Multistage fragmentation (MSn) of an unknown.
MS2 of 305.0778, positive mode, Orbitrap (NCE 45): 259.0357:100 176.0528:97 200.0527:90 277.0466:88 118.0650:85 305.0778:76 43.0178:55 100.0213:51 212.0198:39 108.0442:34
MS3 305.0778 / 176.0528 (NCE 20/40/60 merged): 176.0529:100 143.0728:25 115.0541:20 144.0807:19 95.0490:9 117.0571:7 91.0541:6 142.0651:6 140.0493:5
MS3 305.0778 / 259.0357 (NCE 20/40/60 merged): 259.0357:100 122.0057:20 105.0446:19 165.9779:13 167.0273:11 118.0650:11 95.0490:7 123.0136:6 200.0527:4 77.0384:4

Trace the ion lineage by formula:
C15H17N2OS2+, minus C2H6O gives C13H11N2S2+
Q: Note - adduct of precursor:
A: [M+H]+
Q: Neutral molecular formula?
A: C15H16N2OS2
Q: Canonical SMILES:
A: CCSc1nc(=S)n(-c2ccccc2)c(C)c1C(C)=O
